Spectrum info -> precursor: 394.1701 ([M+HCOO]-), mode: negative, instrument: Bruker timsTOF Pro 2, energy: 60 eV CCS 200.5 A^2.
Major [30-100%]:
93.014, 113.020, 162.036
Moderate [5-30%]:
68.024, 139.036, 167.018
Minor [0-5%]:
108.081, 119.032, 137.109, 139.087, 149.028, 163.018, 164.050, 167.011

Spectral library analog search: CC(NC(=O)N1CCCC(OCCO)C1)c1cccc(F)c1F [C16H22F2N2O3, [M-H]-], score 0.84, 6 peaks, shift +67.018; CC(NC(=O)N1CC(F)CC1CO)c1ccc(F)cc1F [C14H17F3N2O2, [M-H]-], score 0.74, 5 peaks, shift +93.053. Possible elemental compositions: C17H21F2N5O (+1.4 ppm), C11H26ClF2N5O3 (+7.7 ppm), C19H24FNO4 (+8.5 ppm); 39 CHNOPSFCl formulas within 10 ppm. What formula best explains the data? C17H21F2N5O. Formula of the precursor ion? C18H22F2N5O3-. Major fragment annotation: 162.036 C9H5FNO-, 139.036 C8H5F2-, 113.020 C6H3F2-, 93.014 C6H2F-, 68.024 C2H2N3-. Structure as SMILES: CC(NC(=O)N1CCCC(Cn2ccnn2)C1)c1cccc(F)c1F.
